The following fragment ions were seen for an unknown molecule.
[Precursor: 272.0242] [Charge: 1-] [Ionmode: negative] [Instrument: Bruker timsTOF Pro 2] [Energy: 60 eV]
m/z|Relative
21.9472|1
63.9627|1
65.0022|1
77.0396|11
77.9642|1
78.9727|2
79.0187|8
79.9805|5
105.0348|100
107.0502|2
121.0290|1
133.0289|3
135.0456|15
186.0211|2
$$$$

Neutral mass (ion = [M-H]-): 272.0242 + 1.0073 = 273.0315 Da.
Taking C10H11NO6S from the 36 candidates at 10 ppm (+2.8 ppm error, RDBE 6).
Identify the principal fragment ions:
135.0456 C8H7O2-, loss of C2H3NO4S
133.0289 C8H5O2-, loss of C2H5NO4S
105.0348 C7H5O-, loss of C3H5NO5S
79.9805 H2NO2S-, loss of C10H8O4
77.0396 C6H5-, loss of C4H5NO6S
Structural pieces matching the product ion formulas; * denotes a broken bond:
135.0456 *c1cc2c(cc1C)OCO2
133.0289 *c1cc2c(cc1C)OCO2
79.9805 *NS(*)(=O)=O
Hit: 2-(6-methyl-1,3-dioxaindane-5-sulfonamido)acetic acid, C10H11NO6S, Cc1cc2c(cc1S(=O)(=O)NCC(=O)O)OCO2
